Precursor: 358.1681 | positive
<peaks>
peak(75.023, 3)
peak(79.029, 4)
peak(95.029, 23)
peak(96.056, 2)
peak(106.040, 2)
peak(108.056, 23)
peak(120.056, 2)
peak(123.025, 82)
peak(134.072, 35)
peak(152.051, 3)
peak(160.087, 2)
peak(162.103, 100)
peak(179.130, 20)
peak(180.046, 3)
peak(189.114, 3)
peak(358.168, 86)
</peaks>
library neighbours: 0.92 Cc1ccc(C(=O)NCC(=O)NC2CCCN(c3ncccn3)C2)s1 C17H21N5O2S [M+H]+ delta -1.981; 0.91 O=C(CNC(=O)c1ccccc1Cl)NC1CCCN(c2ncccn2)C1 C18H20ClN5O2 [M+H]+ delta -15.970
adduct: [M+H]+
formula: C18H20FN5O2
rdbe: 11
smiles: O=C(CNC(=O)c1ccc(F)cc1)NC1CCCN(c2ncccn2)C1
instrument: Bruker timsTOF Pro 2
collision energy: stepped 20/40/60 eV
ccs: 177.8
